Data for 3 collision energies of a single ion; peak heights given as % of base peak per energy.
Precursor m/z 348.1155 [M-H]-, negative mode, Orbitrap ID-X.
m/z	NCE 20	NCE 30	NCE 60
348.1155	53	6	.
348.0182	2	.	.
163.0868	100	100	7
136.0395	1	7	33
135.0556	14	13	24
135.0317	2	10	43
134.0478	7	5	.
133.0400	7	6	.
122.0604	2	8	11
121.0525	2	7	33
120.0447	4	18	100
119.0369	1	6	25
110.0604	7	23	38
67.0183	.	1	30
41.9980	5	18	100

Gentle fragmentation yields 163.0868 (C9H11N2O-) as the main ion, while stronger fragmentation makes 41.9980 (CNO-) the main ion.
Annotate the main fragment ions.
163.0868 C9H11N2O-, 136.0395 C7H6NO2-, 135.0556 C7H7N2O-, 135.0317 C7H5NO2-, 122.0604 C7H8NO-, 121.0525 C7H7NO-, 120.0447 C7H6NO-, 119.0369 C7H5NO-
Candidate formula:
C17H17F2N3O3
What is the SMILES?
CC(C(=O)Nc1cccc(OC(F)F)c1)n1nc2c(cc1=O)CCC2
